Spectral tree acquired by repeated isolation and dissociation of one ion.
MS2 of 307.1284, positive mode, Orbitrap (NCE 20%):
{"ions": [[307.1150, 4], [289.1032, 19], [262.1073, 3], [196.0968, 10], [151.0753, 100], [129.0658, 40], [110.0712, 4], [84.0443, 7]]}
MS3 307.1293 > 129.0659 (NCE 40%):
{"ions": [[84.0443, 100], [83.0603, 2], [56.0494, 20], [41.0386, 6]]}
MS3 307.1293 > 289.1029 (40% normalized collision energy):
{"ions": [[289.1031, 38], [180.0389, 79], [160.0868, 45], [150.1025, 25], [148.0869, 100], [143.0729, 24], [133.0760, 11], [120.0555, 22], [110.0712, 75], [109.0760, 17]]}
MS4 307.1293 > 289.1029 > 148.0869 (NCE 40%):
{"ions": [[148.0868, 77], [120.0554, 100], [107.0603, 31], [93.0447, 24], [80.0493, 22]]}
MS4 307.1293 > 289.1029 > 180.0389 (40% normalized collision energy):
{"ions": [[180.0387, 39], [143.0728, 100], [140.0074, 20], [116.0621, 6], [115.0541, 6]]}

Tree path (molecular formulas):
C15H19N2O5+ -(C10H10O3)-> C5H9N2O2+
Q: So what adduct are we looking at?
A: [M+H]+
Q: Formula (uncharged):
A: C15H18N2O5
Q: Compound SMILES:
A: COc1ccc(CC(=O)NC2CCC(=O)NC2=O)cc1OC
